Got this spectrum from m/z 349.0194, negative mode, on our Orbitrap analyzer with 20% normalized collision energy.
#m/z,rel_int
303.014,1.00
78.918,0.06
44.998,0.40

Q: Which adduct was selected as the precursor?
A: [M+HCOO]-
Q: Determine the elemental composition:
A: C14H13BrN2O
Q: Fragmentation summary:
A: 303.014 C14H12BrN2O-, 78.918 Br-
Q: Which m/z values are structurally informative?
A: 78.918 = bromide
Q: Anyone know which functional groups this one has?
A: amide, benzene ring, pyridine, aryl bromide
Q: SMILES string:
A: Cc1ccc(C(=O)NCc2cccnc2)cc1Br
